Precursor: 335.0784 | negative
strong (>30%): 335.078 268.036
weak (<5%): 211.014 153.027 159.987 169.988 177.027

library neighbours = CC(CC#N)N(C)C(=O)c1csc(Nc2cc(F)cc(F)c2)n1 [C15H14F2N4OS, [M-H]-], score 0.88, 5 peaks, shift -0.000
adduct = [M-H]-
formula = C15H14F2N4OS
fragments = 268.036 C11H8F2N3OS-; 211.014 C9H5F2N2S-
groups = amide; aniline nitrogen; nitrile; benzene ring; thiazole; aryl fluoride
smiles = CC(C#N)CN(C)C(=O)c1csc(Nc2cc(F)cc(F)c2)n1
instrument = Orbitrap ID-X
collision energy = NCE 20
